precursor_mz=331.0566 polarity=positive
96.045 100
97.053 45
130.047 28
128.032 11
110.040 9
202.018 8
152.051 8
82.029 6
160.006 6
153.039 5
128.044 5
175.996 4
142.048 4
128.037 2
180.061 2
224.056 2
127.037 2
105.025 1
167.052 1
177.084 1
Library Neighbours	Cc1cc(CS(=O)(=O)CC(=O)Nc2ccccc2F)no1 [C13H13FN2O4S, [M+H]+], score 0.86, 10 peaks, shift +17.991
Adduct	[M+H]+
Candidate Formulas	C13H18ClF3S2 (+0.8 ppm), C10H13F3N2O5S (-1.2 ppm), C13H12F2N2O4S (+2.2 ppm), C11H11F5N2O2S (+9.6 ppm); 105 CHNOPSFCl formulas within 10 ppm
Formula	C13H12F2N2O4S
Smiles	O=S(=O)(CC(=O)Nc1ccc(F)cc1F)Cc1cc(C)no1
Name	N-(2,4-difluorophenyl)-2-[(3-methyl-1,2-oxazol-5-yl)methanesulfonyl]acetamide
Instrument	Bruker timsTOF Pro 2
Collision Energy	40 eV
Ccs	170.8
